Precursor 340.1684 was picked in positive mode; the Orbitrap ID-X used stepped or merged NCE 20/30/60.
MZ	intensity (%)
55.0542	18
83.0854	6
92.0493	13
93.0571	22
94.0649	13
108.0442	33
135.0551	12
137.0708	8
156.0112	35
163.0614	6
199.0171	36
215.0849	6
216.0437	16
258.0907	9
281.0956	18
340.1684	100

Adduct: [M+H]+
Formula: C16H25N3O3S
Fragments: 281.0956 C13H17N2O3S+, 199.0171 C7H7N2O3S+, 156.0112 C6H6NO2S+, 108.0442 C6H6NO+, 93.0571 C6H7N+
Groups: sulfonamide; urea; benzene ring
Name: 4-{[(cyclohexylamino)carbonyl]amino}-N-isopropylbenzenesulfonamide
Smiles: CC(C)NS(=O)(=O)c1ccc(NC(=O)NC2CCCCC2)cc1
